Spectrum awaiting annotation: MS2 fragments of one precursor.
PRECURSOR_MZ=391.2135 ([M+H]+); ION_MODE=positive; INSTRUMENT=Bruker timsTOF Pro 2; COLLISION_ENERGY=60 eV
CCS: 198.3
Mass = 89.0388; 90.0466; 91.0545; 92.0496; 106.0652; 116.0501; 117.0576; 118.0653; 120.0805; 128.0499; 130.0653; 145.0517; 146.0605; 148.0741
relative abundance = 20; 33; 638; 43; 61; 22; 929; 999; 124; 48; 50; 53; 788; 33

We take [M+H]+, so the intact neutral weighs 391.2135 - 1.0073 = 390.2062 Da.
Formula: C23H26N4O2, +1.7 ppm, RDBE 13 (one of 77 candidates at 10 ppm).
Explaining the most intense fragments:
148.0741 C9H10NO+, loss of C14H17N3O
146.0605 C9H8NO+, loss of C14H19N3O
130.0653 C9H8N+, loss of C14H19N3O2
128.0499 C9H6N+, loss of C14H21N3O2
120.0805 C8H10N+, loss of C15H17N3O2
118.0653 C8H8N+, loss of C15H19N3O2
117.0576 C8H7N+, loss of C15H20N3O2
106.0652 C7H8N+, loss of C16H19N3O2
92.0496 C6H6N+, loss of C17H21N3O2
So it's CC1CN(C(=O)c2cccnc2C2CC2)CCN1C(=O)c1cccnc1C1CC1, which fits C23H26N4O2.
